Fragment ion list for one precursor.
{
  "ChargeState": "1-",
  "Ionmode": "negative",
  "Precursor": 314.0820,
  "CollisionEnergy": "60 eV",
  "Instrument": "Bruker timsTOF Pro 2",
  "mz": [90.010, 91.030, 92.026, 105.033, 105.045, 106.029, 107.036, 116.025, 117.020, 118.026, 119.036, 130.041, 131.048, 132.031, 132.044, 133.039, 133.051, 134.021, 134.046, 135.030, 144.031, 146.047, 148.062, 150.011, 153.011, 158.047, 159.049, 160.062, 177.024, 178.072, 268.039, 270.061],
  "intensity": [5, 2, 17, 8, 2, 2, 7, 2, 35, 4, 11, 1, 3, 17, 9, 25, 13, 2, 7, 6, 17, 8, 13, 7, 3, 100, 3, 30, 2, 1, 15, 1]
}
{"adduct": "[M-H]-", "precursor_ion": "C15H13ClN5O-", "formula": "C15H14ClN5O", "rdbe": "11", "groups": "aniline nitrogen; benzene ring; morpholine; pyrazole; pyrimidine; aryl chloride", "smiles": "c1cc(C2CN(c3ncnc4[nH]ncc34)CCO2)ccc1Cl", "name": "2-(4-chlorophenyl)-4-{1H-pyrazolo[3,4-d]pyrimidin-4-yl}morpholine"}
